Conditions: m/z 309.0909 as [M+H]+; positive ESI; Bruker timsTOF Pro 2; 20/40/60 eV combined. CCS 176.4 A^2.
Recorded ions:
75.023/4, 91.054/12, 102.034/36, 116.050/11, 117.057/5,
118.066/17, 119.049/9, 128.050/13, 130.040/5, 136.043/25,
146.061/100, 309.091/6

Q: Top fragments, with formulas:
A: 146.061 C9H8NO+, 136.043 C4H10NO2S+, 128.050 C9H6N+, 118.066 C8H8N+, 102.034 C7H4N+
Q: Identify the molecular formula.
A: C14H16N2O4S
Q: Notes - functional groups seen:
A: amide, nitrile, benzene ring
Q: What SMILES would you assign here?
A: C(C)(Oc1ccc(C#N)cc1)C(=O)N1CCS(=O)(=O)CC1
